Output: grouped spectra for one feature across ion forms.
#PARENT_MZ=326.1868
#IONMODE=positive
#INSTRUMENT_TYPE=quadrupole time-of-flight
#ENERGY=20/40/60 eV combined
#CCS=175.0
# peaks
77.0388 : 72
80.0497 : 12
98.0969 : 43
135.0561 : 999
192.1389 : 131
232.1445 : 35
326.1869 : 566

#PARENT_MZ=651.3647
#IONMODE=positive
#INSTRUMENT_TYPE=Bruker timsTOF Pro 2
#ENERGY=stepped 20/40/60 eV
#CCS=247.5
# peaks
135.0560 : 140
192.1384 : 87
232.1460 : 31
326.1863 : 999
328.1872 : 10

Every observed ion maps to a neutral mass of 325.1795 from 326.1868 as [M+H]+; 325.1787 from 651.3647 as [2M+H]+.
{"formula": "C19H23N3O2", "fragments": "from the [M+H]+ precursor, 232.1445 C13H18N3O+; 192.1389 C12H18NO+; 135.0561 C7H7N2O+; 98.0969 C6H12N+; 77.0388 C6H5+", "smiles": "O=C(c1n[nH]c2c1CCC2)N1CCCC(COc2ccccc2)C1"}
